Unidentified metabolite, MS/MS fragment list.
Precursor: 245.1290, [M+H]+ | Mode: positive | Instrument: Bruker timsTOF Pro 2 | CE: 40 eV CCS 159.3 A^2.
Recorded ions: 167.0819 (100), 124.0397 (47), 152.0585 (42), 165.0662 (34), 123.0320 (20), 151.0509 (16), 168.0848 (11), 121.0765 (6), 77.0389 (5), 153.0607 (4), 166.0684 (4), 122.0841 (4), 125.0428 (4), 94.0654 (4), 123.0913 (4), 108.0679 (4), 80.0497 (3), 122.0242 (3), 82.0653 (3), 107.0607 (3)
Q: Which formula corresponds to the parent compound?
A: C14H16N2O2
Q: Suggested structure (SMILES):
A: C#CC(OC(=O)c1ccnc(N(C)C)c1)C1CC1
